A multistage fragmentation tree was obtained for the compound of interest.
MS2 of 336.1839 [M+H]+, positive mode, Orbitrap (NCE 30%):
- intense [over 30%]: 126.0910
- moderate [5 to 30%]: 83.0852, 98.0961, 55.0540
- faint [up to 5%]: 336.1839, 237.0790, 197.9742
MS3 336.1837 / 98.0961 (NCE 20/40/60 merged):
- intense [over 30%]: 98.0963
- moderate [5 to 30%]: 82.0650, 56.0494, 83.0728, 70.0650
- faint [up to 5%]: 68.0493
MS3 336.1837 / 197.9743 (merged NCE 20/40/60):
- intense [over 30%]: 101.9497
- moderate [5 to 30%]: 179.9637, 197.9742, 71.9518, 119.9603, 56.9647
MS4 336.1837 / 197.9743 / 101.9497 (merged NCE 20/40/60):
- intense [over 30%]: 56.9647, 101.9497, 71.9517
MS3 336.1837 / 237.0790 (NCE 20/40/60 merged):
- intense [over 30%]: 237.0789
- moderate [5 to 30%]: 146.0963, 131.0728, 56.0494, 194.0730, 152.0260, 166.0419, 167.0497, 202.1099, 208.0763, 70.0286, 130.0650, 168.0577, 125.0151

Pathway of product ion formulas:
C18H27ClN3O+, minus C12H15ClN2O gives C6H12N+
C18H27ClN3O+, minus C6H13N gives C12H14ClN2O+
{"formula": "C18H26ClN3O", "smiles": "C1CCCCN(C(=O)N2CCN(c3ccc(C)c(Cl)c3)CC2)C1"}
